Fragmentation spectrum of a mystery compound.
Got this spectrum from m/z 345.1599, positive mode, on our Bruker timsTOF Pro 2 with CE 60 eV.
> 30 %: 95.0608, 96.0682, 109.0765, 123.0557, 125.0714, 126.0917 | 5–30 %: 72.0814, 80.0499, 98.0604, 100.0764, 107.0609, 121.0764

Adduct [M+H]+ -> M = 345.1599 - 1.0073 = 344.1526 Da
Q: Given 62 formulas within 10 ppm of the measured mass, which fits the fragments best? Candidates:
C22H20N2O2 +0.4 ppm, 100%
C12H18F2N8O2 +1.6 ppm, 100%
C14H24N4O4S +2.3 ppm, 100%
C19H21FN2O3 -2.9 ppm, 100%
Although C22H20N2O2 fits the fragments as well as C14H24N4O4S does, the formula is C14H24N4O4S (+2.3 ppm, RDBE 5).
Fragment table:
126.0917 C7H12NO+, loss of C7H13N3O3S
125.0714 C6H9N2O+, loss of C8H16N2O3S
123.0557 C6H7N2O+, loss of C8H18N2O3S
109.0765 C6H9N2+, loss of C8H16N2O4S
100.0764 C5H10NO+, loss of C9H15N3O3S; methylene-morpholinium
98.0604 C5H8NO+, loss of C9H17N3O3S
96.0682 C5H8N2+, loss of C9H17N2O4S
95.0608 C5H7N2+, loss of C9H18N2O4S
72.0814 C4H10N+, loss of C10H15N3O4S
Substructure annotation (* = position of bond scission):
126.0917 *CC1OCCN(CC)C1*
96.0682 *C(*)c1ccnn1C
95.0608 *C(*)c1ccnn1C
72.0814 *CCN(*)CC
Hence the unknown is CCN1CCOC(CNS(=O)(=O)C2COC2)C1c1ccnn1C, corresponding to C14H24N4O4S.
